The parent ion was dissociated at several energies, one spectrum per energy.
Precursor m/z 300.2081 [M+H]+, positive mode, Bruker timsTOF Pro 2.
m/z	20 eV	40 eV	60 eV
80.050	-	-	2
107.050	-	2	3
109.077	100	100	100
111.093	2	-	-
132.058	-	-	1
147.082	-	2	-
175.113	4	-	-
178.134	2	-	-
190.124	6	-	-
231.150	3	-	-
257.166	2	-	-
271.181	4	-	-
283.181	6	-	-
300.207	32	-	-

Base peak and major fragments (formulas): 109.077 C6H9N2+. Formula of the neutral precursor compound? C18H25N3O. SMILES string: CCOc1ccc(C2CCCN2Cc2cc(C)nn2C)cc1. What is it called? 5-{[2-(4-ethoxyphenyl)pyrrolidin-1-yl]methyl}-1,3-dimethyl-1H-pyrazole.
